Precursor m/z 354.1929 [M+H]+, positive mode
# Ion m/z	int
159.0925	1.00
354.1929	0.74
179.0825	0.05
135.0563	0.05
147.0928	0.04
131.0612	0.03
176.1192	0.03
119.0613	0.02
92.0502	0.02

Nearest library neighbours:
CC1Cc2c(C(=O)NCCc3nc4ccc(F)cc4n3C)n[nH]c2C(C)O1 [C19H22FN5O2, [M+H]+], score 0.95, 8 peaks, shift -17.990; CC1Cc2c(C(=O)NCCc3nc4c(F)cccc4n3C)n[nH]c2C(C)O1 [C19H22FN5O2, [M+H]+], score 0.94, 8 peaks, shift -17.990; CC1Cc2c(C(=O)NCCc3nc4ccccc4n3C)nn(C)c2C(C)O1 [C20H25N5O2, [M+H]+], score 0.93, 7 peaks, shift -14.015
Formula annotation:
C19H23N5O2
Top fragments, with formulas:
179.0825 C9H11N2O2+; 159.0925 C10H11N2+; 147.0928 C9H11N2+; 135.0563 C7H7N2O+; 131.0612 C8H7N2+
Moieties:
amide; benzene ring; imidazole; pyrazole
Write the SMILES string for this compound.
CC1Cc2c(C(=O)NCCc3nc4ccccc4n3C)n[nH]c2C(C)O1
Instrument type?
Bruker timsTOF Pro 2
Which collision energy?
20/40/60 eV combined
CCS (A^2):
190.3
